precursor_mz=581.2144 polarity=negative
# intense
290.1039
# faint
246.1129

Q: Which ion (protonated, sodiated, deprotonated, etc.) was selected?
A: [2M-H]-
Q: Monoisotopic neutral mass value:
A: 291.1107
Q: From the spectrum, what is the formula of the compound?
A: C15H17NO5
Q: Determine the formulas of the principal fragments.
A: 290.1039 C15H16NO5-
Q: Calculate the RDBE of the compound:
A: 8
Q: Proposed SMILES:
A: O=C(O)C1CCN(C(=O)c2ccc3c(c2)OCCCO3)C1
Q: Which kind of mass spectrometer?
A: Bruker timsTOF Pro 2
Q: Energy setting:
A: 20 eV
Q: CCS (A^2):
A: 225.7
